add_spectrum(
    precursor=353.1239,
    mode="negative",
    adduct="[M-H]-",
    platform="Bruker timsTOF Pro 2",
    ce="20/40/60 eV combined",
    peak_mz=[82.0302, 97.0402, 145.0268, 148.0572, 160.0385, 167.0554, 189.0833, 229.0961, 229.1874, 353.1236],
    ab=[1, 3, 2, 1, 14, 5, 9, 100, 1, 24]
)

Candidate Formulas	C18H21ClF2N2O (+0.4 ppm), C16H17F3N4O2 (+2.3 ppm), C15H22ClF3N2O2 (-2.9 ppm), C11H18ClF3N8 (+4.7 ppm), C15H23N4O2PS (+9.2 ppm); 83 CHNOPSFCl formulas within 10 ppm
Formula	C16H17F3N4O2
Precursor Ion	C16H16F3N4O2-
Fragments	229.0961 C11H12F3N2-; 189.0833 C11H10FN2-; 160.0385 C7H5F3N-
Smiles	Cc1cc(NC(=O)N2CCN(c3ccc(C(F)(F)F)cc3)CC2)no1
